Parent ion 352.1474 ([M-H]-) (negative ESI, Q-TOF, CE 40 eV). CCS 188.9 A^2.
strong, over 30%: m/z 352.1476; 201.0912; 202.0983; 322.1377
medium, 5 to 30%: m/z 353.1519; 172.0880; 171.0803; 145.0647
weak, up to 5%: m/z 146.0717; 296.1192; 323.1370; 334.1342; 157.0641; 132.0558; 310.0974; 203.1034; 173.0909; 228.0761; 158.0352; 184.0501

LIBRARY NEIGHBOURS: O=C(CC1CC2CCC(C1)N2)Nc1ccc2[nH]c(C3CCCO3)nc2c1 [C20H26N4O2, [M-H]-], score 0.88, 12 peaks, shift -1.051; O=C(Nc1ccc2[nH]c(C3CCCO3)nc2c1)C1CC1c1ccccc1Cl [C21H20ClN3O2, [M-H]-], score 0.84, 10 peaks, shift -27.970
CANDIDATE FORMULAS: C13H20FN9S (+0.1 ppm), C8H23F3N7O3P (-1.5 ppm), C20H20FN3O2 (+2.0 ppm), C10H24FN9S2 (-9.4 ppm); 55 CHNOPSFCl formulas within 10 ppm
FORMULA: C20H20FN3O2
PRECURSOR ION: C20H19FN3O2-
NAME: 3-(4-fluorophenyl)-N-[2-(oxolan-2-yl)-1H-1,3-benzodiazol-5-yl]propanamide
SMILES: O=C(CCc1ccc(F)cc1)Nc1ccc2[nH]c(C3CCCO3)nc2c1
